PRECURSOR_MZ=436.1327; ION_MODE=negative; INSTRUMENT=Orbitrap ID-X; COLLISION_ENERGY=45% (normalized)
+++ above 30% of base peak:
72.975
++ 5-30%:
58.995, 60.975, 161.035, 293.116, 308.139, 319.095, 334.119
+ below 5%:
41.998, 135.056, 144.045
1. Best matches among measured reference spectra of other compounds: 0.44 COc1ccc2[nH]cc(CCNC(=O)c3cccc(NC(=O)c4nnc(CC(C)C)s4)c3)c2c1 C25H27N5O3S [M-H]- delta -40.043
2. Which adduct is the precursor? [M-H]-
3. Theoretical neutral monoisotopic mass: 437.1409
4. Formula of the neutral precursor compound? C23H23N3O4S
5. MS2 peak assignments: 334.119 C19H16N3O3-; 308.139 C18H18N3O2-; 72.975 C2HOS-
6. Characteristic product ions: 41.998 = cyanate
7. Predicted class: Benzene and substituted derivatives
8. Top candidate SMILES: COc1ccc2[nH]cc(CCNC(=O)c3ccc(NC(=O)C4=CSCCO4)cc3)c2c1
9. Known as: N-(4-{[2-(5-METHOXY-1H-INDOL-3-YL)ETHYL]CARBAMOYL}PHENYL)-5,6-DIHYDRO-1,4-OXATHIINE-2-CARBOXAMIDE
